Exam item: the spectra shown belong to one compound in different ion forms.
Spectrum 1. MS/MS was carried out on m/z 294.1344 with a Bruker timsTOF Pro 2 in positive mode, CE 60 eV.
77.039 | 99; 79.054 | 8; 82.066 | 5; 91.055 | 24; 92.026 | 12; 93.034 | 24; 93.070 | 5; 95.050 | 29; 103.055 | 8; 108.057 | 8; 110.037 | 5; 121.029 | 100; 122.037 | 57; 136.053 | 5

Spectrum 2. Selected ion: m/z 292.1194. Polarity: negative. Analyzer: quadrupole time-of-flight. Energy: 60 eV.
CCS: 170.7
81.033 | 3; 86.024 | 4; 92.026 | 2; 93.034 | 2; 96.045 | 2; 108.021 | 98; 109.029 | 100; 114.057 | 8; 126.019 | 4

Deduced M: 293.1271 from 294.1344 as [M+H]+; 293.1267 from 292.1194 as [M-H]-.
FORMULA	C15H19NO5
FRAGMENTS	from the [M-H]- precursor, 126.019 C5H4NO3-, 114.057 C5H8NO2-, 109.029 C6H5O2-, 108.021 C6H4O2-, 86.024 C3H4NO2-
SMILES	CCOc1ccccc1OCC(=O)NC1(C(=O)O)CCC1
